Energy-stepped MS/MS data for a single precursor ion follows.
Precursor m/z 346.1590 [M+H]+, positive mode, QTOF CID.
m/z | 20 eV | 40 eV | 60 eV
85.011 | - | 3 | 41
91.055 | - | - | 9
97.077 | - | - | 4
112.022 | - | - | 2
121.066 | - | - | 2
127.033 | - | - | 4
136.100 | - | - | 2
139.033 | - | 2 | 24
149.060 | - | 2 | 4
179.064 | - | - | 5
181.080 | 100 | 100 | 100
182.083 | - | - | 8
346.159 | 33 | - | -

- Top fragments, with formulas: 181.080 C9H13N2S+, 139.033 C6H7N2S+
- Molecular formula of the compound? C18H23N3O2S
- Assigned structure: C1CCN(c2nc(CCNC(=O)c3ccc(C)c(OC)c3)cs2)C1
